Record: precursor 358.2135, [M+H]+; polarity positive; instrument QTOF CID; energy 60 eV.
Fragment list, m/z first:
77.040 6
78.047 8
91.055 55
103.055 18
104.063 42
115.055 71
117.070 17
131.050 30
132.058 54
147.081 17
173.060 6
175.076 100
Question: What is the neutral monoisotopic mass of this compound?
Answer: 357.2052
Question: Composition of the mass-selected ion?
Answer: C20H28N3O3+
Question: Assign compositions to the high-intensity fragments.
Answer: 175.076 C11H11O2+; 115.055 C9H7+; 91.055 C7H7+
Question: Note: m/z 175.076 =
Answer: C11H11O2+
Question: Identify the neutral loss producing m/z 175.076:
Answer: C9H17N3O
Question: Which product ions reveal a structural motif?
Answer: 91.055 = benzyl/tropylium; 77.040 = phenyl
Question: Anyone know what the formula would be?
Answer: C20H27N3O3
Question: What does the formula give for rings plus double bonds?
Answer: 9
Question: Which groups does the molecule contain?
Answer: amide, methoxy, urea, benzene ring, piperidine
Question: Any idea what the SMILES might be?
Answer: COc1ccc(C(=O)N2CCC3C(C2)NC(=O)N3C(C)C)cc1C1CC1
